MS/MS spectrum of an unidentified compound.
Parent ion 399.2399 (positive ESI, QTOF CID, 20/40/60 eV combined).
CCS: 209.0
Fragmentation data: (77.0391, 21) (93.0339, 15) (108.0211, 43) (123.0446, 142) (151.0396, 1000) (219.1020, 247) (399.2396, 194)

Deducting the [M+H]+ adduct from the precursor gives 399.2399 - 1.0073 = 398.2326 Da.
Searched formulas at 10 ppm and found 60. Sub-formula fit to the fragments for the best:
C15H30N10OS +0.4 ppm, 100%
C19H31FN4O4 -0.8 ppm, 100%
C20H35N2O4P -2.1 ppm, 100%
C22H30N4O3 +2.1 ppm, 100%
C17H31ClN8O +4.2 ppm, 100%
Parsimony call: C22H30N4O3 (+2.1 ppm, RDBE 10) beats C15H30N10OS, which covers the fragments equally but needs more heteroatom kinds.
Interpretation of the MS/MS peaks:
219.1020 C13H15O3+, loss of C9H16N4
151.0396 C8H7O3+, loss of C14H24N4
123.0446 C7H7O2+, loss of C15H24N4O
Which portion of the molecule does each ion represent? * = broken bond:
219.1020 *C(=O)c1ccc(OC2CCCC2)c(OC)c1
151.0396 *Oc1ccc(C(*)=O)cc1OC
123.0446 *Oc1ccc(*)cc1OC
The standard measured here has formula C22H30N4O3 and structure CCc1nc(C2CCN(C(=O)c3ccc(OC4CCCC4)c(OC)c3)CC2)n[nH]1.
